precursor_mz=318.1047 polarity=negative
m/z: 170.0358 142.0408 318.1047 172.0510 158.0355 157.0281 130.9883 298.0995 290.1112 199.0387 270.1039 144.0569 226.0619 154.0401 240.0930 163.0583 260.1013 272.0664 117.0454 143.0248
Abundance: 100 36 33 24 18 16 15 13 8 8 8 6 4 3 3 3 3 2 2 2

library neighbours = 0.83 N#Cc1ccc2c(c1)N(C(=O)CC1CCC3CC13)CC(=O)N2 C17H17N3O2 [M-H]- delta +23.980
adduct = [M-H]-
neutral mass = 319.1132
candidate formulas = C16H15F2N3O2 (-3.9 ppm), C18H19ClFNO (-6.1 ppm), C13H16F3N3O3 (-7.5 ppm), C13H21NO6S (+9.5 ppm), C15H20ClF2NO2 (-9.7 ppm); 53 CHNOPSFCl formulas within 10 ppm
formula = C16H15F2N3O2
fragments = 298.0995 C16H13FN3O2-; 172.0510 C9H6N3O-; 170.0358 C9H4N3O-; 158.0355 C8H4N3O-; 142.0408 C8H4N3-
neutral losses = FH (hydrogen fluoride) to 298.0995
smiles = N#Cc1ccc2c(c1)N(C(=O)C1CCC(F)(F)CC1)CC(=O)N2
instrument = Bruker timsTOF Pro 2
collision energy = 40 eV
ccs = 182.0
